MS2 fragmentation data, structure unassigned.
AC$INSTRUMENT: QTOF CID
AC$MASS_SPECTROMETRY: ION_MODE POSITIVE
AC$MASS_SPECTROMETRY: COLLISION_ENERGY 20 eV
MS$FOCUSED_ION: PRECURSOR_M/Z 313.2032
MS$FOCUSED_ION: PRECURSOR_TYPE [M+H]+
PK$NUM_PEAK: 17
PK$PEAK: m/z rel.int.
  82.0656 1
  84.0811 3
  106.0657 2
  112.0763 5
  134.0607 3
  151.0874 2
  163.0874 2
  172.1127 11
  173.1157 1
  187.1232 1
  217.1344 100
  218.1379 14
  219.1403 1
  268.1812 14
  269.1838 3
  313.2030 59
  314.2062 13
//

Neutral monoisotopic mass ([M+H]+): 313.2032 - 1.0073 = 312.1959 Da
Only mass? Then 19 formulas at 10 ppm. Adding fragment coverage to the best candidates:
C18H24N4O +2.9 ppm, 81%
C8H22F2N10O +4.2 ppm, 78%
C11H21FN10 +7.9 ppm, 67%
best_formula=C18H24N4O ppm_error=+2.9 rdbe=9
Proposed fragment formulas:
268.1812 C17H22N3+, loss of formamide (or NH3 + CO) (CH3NO)
217.1344 C13H17N2O+, loss of C5H8N2
172.1127 C12H14N+, loss of C6H11N3O
134.0607 C8H8NO+, loss of C10H17N3
112.0763 C6H10NO+, loss of C12H15N3
84.0811 C5H10N+, loss of C13H15N3O
The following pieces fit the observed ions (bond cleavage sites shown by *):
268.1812 *C(c1ccccc1)N1CCCC1Cn1nc(C)cc1C
217.1344 *CC1CCCN1C(C(N)=O)c1ccccc1
172.1127 *CC1CCCN1C(*)c1ccccc1
134.0607 *C(C(N)=O)c1ccccc1
This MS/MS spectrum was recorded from Cc1cc(C)n(CC2CCCN2C(C(N)=O)c2ccccc2)n1, which has the formula C18H24N4O.
